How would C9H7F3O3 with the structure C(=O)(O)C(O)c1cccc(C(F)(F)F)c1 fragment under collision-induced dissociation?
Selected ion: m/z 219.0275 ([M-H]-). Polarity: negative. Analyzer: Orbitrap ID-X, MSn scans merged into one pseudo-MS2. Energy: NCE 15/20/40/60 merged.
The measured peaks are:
strong (>30%): 155.031 [C8H5F2O-] 175.037 [C8H6F3O-]
medium (5-30%): 87.024 [C7H3-] 107.030 [C7H4F-] 127.036 [C7H5F2-] 145.027 [C7H4F3-] 219.027 [C9H6F3O3-]
weak (<5%): 105.034 [C7H5O-] 115.019 [C8H3O-] 119.014 189.016
